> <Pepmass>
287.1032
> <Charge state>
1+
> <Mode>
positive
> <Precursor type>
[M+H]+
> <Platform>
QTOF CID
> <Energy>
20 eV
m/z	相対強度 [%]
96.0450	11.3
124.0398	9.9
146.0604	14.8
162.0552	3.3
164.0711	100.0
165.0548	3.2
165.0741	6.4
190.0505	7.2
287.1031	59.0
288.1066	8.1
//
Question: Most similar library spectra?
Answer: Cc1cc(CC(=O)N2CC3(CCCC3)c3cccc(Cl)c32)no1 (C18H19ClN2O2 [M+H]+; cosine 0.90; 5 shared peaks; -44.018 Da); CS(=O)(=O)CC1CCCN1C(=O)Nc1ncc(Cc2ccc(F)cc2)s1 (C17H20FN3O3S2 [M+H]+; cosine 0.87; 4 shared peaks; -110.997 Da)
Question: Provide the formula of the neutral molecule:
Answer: C15H14N2O4
Question: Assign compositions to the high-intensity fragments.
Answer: 164.0711 C9H10NO2+, 146.0604 C9H8NO+, 96.0450 C5H6NO+
Question: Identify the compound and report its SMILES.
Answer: Cc1cc(CC(=O)N2Cc3ccc(C(=O)O)cc3C2)no1
